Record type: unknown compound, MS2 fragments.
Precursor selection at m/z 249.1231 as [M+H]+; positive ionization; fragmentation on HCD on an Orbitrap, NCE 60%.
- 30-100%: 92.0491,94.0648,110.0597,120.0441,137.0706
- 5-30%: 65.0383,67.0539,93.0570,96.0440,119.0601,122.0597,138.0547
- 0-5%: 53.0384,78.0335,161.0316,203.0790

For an [M+H]+ ion, the uncharged species has mass 249.1231 - 1.0073 = 248.1158 Da.
Of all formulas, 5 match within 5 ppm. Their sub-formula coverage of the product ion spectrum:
C13H16N2O3 -1.1 ppm, 99%
C8H17ClN6O +2.4 ppm, 48%
C7H17N6O2P +3.1 ppm, 89%
C13H16N2O3 accounts for the largest share of fragment intensity and is selected (-1.1 ppm, RDBE 7).
Identify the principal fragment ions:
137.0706 C7H9N2O+, loss of C6H8O2
120.0441 C7H6NO+, loss of C6H11NO2
110.0597 C6H8NO+, loss of C7H9NO2
94.0648 C6H8N+, loss of C7H9NO3
92.0491 C6H6N+, loss of C7H11NO3
Annotation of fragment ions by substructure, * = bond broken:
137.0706 *NC(=O)c1ccc(C)nc1
120.0441 *C(=O)c1ccc(C)nc1
94.0648 *c1ccc(C)nc1
92.0491 *c1ccc(C)nc1
Our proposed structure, Cc1ccc(C(=O)NC2CCC(C(=O)O)C2)cn1, matches the formula C13H16N2O3.
